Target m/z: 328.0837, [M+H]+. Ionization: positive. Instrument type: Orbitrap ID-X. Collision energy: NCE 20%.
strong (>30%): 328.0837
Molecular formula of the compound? C12H15Cl2N7
Ring/double-bond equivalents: 8
